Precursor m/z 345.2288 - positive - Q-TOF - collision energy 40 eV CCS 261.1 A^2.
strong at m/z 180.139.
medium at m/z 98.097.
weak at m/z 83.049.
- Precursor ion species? [M+H]+
- Assigned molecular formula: C19H28N4O2
- Interpreted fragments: 180.139 C11H18NO+; 98.097 C6H12N+; 83.049 C5H7O+
- In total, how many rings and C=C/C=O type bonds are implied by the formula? 8
- Please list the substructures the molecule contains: amide, piperidine, pyrazole
- Proposed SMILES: C1(C(=O)Nc2cnn(CC3CCCCN3C(=O)C3CC3C)c2)CC1C
